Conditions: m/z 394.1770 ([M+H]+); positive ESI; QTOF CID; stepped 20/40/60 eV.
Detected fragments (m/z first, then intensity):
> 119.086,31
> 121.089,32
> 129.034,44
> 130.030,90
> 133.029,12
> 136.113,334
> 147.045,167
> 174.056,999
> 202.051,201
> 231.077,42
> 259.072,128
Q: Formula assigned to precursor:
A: C22H24N3O4+
Q: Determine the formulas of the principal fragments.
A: 259.072 C13H11N2O4+, 202.051 C11H8NO3+, 174.056 C10H8NO2+, 136.113 C9H14N+, 130.030 C8H4NO+
Q: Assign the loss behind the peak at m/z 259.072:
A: C9H13N
Q: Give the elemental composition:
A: C22H23N3O4
Q: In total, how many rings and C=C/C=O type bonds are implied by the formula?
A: 13
Q: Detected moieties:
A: amide; imide; benzene ring
Q: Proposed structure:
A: Cc1cc(C)c(NC(=O)CNC(=O)C(C)N2C(=O)c3ccccc3C2=O)c(C)c1
